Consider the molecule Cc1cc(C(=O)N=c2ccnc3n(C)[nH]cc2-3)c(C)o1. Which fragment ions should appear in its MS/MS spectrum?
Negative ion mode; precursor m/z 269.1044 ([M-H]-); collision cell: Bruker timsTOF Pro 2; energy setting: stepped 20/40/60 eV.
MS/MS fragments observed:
tall, over 30% | 147.0679 [C7H7N4-]	269.1038 [C14H13N4O2-]
medium, 5 to 30% | 131.0365 [C6H3N4-]	132.0438
short, up to 5% | 227.0942 [C12H11N4O-]
